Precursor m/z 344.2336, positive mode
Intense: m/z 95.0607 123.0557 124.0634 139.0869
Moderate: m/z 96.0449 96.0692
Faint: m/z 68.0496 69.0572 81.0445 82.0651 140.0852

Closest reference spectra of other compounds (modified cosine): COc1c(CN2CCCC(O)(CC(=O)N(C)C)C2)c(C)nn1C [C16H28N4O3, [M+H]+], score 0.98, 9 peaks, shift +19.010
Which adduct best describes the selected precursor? [M+H]+
Formulas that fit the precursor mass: C20H29N3O2 (+1.0 ppm), C15H32F3N3S (-1.7 ppm), C10H27F2N9O2 (+2.2 ppm), C16H25N9 (+8.8 ppm), C12H30FN5O5 (+9.4 ppm); 20 CHNOPSFCl formulas within 10 ppm
Formula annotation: C20H29N3O2
Formula, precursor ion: C20H30N3O2+
Fragment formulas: 139.0869 C7H11N2O+; 124.0634 C6H8N2O+; 123.0557 C6H7N2O+; 96.0449 C5H6NO+; 95.0607 C5H7N2+
RDB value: 8
Candidate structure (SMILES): COc1c(CN2CCC(OCc3ccccc3C)CC2)c(C)nn1C
Which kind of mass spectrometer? Bruker timsTOF Pro 2
CE: 60 eV
Collision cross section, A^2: 189.3
